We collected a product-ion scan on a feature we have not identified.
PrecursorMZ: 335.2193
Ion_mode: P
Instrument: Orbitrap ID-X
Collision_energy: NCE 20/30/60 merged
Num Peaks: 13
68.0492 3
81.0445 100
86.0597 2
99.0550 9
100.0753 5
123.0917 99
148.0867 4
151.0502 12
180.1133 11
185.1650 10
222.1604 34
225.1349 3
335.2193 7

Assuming [M+H]+, subtracting the adduct gives 335.2193 - 1.0073 = 334.2120 Da for the neutral.
Against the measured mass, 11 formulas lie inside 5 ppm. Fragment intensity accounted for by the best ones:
C16H26N6O2 +0.9 ppm, 100%
C13H27FN6O3 -2.5 ppm, 78%
C11H27ClN10 +3.5 ppm, 85%
C14H31N4O3P -4.1 ppm, 78%
C11H26F4N6O +4.8 ppm, 12%
A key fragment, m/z 100.0753, matches C5H10NO+ derived from C16H26N6O2 and has no counterpart in C11H27ClN10.
Preferred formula C16H26N6O2 -- +0.9 ppm, RDBE 7, strongest fragment support.
Which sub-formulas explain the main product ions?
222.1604 C12H20N3O+, loss of C4H7N3O
180.1133 C9H14N3O+, loss of C7H13N3O
151.0502 C7H7N2O2+, loss of C9H20N4
148.0867 C8H10N3+, loss of C8H17N3O2
123.0917 C7H11N2+, loss of C9H16N4O2
100.0753 C5H10NO+, loss of C11H17N5O
81.0445 C4H5N2+, loss of C12H22N4O2
The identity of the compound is c1(=O)[nH]nc(C2CC(OC)CN2Cc2ccnn2C(C)C)n1CC, formula C16H26N6O2.
Without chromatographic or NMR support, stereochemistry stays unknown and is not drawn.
